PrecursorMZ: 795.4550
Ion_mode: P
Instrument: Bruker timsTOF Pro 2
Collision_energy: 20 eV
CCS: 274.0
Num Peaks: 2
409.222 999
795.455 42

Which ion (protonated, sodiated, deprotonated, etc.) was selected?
[2M+Na]+
What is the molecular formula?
C21H30N4O3
Compute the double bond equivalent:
9
